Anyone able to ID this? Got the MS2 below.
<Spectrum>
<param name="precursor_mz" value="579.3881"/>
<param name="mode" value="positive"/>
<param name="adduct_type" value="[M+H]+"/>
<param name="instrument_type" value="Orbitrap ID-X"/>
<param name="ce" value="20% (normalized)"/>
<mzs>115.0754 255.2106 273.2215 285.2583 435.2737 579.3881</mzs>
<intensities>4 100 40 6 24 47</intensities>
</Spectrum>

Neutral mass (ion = [M+H]+): 579.3881 - 1.0073 = 578.3808 Da.
Formula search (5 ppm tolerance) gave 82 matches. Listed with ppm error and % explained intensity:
C32H49F3N4O2 +0.1 ppm, 100%
C30H46N10O2 +0.5 ppm, 100%
C33H54O8 -1.8 ppm, 100%
C37H54O3S +2.5 ppm, 100%
Fragment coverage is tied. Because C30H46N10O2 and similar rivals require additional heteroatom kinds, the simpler C33H54O8 is chosen (-1.8 ppm; RDBE 7).
Consistent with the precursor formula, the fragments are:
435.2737 C25H39O6+, loss of C8H16O2
285.2583 C21H33+, loss of C12H22O8
273.2215 C19H29O+, loss of C14H26O7
255.2106 C19H27+, loss of C14H28O8
115.0754 C6H11O2+, loss of C27H44O6
Annotated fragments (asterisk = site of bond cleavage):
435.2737 *C1CC2C3CCC4CC(OC5OC(CO)C(O)C(O)C5O)CCC4(C)C3CCC2(C)C1*
115.0754 *OC1(*)CCC(C)CO1
Assigned: TIMOSAPONIN A1 / C33H54O8 / CC1CCC2(OC1)OC1CC3C4CCC5CC(OC6OC(CO)C(O)C(O)C6O)CCC5(C)C4CCC3(C)C1C2C
NP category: Terpenoids / Steroids / Spirostane steroids
List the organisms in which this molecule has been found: Anemarrhena asphodeloides, Solanum melongena, Solanum lyratum
